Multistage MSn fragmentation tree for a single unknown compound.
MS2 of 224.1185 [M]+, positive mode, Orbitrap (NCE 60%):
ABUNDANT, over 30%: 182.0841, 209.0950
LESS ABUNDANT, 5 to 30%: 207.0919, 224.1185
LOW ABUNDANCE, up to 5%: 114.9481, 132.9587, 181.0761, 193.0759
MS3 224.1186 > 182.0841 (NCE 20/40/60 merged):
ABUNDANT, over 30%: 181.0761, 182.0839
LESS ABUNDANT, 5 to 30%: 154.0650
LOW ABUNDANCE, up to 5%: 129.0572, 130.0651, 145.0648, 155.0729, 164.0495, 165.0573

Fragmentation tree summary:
C14H14N3+ -(C2H4N)-> C12H10N2+
Write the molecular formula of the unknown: C14H14N3+. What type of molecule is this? Benzoquinolines. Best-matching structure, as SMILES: C[n+]1c2cc(N)ccc2cc2ccc(N)cc21. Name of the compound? 3,6-Diamino-10-methylacridinium.
